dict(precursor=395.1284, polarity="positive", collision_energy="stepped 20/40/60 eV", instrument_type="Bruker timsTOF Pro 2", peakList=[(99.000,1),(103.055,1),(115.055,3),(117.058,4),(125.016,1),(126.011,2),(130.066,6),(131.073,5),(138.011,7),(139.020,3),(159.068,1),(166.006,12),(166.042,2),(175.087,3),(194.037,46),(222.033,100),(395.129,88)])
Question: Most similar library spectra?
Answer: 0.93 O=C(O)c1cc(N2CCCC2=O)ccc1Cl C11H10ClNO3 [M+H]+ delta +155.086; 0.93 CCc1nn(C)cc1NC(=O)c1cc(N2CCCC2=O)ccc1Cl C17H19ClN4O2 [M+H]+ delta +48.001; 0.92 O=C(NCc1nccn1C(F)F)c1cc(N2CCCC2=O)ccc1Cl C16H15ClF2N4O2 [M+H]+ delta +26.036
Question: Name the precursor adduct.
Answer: [M+H]+
Question: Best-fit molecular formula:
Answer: C21H19ClN4O2
Question: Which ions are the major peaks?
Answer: 222.033 C11H9ClNO2+, 194.037 C10H9ClNO+, 166.006 C8H5ClNO+, 138.011 C7H5ClN+, 130.066 C9H8N+
Question: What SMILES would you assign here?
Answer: Cc1cc(NC(=O)c2cc(N3CCCC3=O)ccc2Cl)n(-c2ccccc2)n1
